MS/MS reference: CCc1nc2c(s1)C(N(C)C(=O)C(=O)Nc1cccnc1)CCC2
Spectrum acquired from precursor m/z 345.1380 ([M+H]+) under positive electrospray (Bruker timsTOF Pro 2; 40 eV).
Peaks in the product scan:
**Dominant** 121.0400 [C6H5N2O+]
**Intermediate** 111.0263 [C6H7S+], 166.0690 [C9H12NS+]
**Minor** 180.0768 [C8H10N3O2+]
Ion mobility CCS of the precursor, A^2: 189.3
